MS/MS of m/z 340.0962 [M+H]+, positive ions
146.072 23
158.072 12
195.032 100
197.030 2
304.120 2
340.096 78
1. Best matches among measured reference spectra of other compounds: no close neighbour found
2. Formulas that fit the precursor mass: C17H14ClN5O (+0.7 ppm), C9H18ClN7O3S (+2.6 ppm), C20H12F3NO (+5.4 ppm), C12H11F6N5 (-8.7 ppm), C9H15ClFN7O4 (+9.2 ppm); 88 CHNOPSFCl formulas within 10 ppm
3. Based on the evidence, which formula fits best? C17H14ClN5O
4. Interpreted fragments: 195.032 C9H8ClN2O+; 158.072 C9H8N3+; 146.072 C8H8N3+
5. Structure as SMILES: c1(NCc2ncnn2-c2ccccc2)ccc(Cl)c2c1C(=O)NC2
6. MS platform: Bruker timsTOF Pro 2
7. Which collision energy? 20 eV
8. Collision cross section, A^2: 176.9
